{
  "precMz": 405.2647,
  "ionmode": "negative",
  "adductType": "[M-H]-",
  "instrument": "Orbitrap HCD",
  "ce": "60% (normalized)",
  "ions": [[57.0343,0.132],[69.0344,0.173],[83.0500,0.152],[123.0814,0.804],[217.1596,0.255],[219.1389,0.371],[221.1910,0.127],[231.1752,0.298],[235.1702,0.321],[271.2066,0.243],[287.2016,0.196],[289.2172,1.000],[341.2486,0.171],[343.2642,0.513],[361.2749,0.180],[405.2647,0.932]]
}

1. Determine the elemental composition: C24H38O5
2. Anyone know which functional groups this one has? carboxylic acid; ketone; alcohol; steroid-type tetracycle
3. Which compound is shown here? 3alpha,12alpha-Dihydroxy-7-ketocholanic acid
4. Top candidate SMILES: CC(CCC(=O)O)C1CCC2C3C(=O)CC4CC(O)CCC4(C)C3CC(O)C12C
